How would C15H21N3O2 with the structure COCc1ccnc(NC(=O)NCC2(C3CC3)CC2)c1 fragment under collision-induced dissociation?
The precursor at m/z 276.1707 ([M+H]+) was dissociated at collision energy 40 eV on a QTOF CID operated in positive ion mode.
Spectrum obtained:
BEGIN PEAKS
165.0666[100] C8H9N2O2+
139.0870[81] C7H11N2O+
108.0687[67] C6H8N2+
122.0604[56] C7H8NO+
134.0481[24] C7H6N2O+
67.0552[8] C5H7+
95.0859[8] C7H11+
92.0500[7] C6H6N+
112.1129[7] C7H14N+
91.0422[6] C6H5N+
107.0610[6] C6H7N2+
93.0709[5] C7H9+
END PEAKS
Collision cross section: 171.1
